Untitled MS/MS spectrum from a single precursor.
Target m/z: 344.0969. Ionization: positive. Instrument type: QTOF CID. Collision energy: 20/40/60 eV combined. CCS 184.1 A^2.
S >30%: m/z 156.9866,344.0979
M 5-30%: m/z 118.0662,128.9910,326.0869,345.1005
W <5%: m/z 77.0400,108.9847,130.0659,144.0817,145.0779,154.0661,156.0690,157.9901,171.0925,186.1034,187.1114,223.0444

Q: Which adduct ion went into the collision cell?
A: [M+H]+
Q: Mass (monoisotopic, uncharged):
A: 343.0888
Q: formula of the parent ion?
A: C18H16ClFN3O+
Q: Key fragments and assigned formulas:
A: 326.0869 C18H14ClFN3+, 156.9866 C7H3ClFO+, 128.9910 C6H3ClF+
Q: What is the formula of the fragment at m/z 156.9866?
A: C7H3ClFO+
Q: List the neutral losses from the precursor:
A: H2O (water) to 326.0869
Q: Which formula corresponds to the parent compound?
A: C18H15ClFN3O
Q: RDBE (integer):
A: 12
Q: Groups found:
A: amide, benzene ring, pyrazole, aryl fluoride, aryl chloride
Q: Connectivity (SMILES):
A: Cc1nn(-c2ccccc2)c(C)c1NC(=O)c1ccc(Cl)cc1F
Q: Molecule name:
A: 4-chloro-N-(3,5-dimethyl-1-phenyl-1H-pyrazol-4-yl)-2-fluorobenzamide
